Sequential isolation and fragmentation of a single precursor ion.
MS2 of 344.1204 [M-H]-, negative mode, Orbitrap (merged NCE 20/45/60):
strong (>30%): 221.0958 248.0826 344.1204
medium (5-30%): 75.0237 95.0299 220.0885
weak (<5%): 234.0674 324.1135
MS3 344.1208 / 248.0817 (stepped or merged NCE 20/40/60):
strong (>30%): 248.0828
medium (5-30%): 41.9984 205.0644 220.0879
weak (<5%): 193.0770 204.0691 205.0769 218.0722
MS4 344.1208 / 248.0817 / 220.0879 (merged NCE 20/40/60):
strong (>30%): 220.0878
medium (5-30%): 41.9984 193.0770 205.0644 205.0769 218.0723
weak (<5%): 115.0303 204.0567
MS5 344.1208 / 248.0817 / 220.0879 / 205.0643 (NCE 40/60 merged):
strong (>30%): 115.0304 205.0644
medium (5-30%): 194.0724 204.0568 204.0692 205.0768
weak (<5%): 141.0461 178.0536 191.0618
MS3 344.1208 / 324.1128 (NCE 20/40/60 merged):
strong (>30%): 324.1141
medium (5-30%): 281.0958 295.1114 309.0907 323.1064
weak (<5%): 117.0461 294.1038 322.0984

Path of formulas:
C21H15FN3O-, minus C6H5F gives C15H10N3O-, minus CO gives C14H10N3-, minus CH3 gives C13H7N3-
C21H15FN3O-, minus FH gives C21H14N3O-
1. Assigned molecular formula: C21H16FN3O
2. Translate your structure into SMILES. Cc1cc(-c2nc3ccccc3[nH]2)ccc1NC(=O)c1ccccc1F
